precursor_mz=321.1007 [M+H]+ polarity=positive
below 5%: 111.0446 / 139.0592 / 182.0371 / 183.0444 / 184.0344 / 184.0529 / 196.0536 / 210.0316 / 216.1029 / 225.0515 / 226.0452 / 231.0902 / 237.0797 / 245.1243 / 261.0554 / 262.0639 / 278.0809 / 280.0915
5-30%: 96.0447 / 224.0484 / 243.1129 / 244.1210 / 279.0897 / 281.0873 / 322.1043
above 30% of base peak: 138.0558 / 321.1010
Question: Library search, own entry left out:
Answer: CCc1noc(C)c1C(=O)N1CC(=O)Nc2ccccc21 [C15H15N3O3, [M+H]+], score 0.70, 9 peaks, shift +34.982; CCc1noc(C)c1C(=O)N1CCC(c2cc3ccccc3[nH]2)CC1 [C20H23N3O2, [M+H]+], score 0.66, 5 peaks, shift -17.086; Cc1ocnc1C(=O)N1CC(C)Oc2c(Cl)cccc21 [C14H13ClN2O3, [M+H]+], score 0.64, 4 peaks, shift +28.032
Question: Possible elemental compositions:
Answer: C9H17ClN8OS (-0.1 ppm), C16H17ClN2O3 (+2.0 ppm), C8H22FN4O2PS2 (+8.9 ppm), C14H16ClF3N2O (+9.7 ppm); 75 CHNOPSFCl formulas within 10 ppm
Question: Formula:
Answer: C16H17ClN2O3
Question: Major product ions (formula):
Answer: 279.0897 C14H16ClN2O2+; 244.1210 C14H16N2O2+; 243.1129 C14H15N2O2+; 210.0316 C10H9ClNO2+; 182.0371 C9H9ClNO+; 138.0558 C7H8NO2+; 96.0447 C5H6NO+
Question: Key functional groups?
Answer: amide, benzene ring, aryl chloride
Question: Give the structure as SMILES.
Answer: CCc1noc(C)c1C(=O)N1CC(C)Oc2c(Cl)cccc21
Question: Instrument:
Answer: Bruker timsTOF Pro 2
Question: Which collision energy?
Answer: 20 eV
Question: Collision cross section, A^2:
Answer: 171.2
